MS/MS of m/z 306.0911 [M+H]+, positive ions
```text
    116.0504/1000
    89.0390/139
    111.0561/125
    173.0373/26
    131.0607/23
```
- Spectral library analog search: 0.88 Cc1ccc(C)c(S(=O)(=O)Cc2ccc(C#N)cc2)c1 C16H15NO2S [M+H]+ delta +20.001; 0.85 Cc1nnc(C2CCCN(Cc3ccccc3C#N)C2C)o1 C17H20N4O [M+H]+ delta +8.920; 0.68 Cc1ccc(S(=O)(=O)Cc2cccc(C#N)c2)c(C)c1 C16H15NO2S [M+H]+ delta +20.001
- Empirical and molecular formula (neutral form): C14H15N3O3S
- SMILES: CC(C)c1cc(NS(=O)(=O)Cc2ccc(C#N)cc2)no1
- Assigned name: 1-(4-cyanophenyl)-N-[5-(propan-2-yl)-1,2-oxazol-3-yl]methanesulfonamide
- Instrument: Bruker timsTOF Pro 2
- Collision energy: 40 eV
- CCS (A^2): 166.7
